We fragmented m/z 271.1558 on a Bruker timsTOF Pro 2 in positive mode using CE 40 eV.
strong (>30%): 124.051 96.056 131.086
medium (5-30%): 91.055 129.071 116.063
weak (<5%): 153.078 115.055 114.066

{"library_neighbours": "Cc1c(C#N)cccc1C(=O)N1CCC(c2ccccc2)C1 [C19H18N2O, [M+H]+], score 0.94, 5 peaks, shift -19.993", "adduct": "[M+H]+", "neutral_mass": "270.1481", "candidate_formulas": "C15H18N4O (+1.7 ppm), C7H22N6O3S (+4.1 ppm), C13H23N2O2P (-4.4 ppm), C9H20F2N4O3 (-6.7 ppm), C12H24F2O2S (+7.5 ppm); 16 CHNOPSFCl formulas within 10 ppm", "formula": "C15H18N4O", "precursor_ion": "C15H19N4O+", "fragments": "131.086 C10H11+; 124.051 C5H6N3O+; 96.056 C4H6N3+", "smiles": "Cc1n[nH]c(CC(=O)N2CC(C)C2c2ccccc2)n1"}
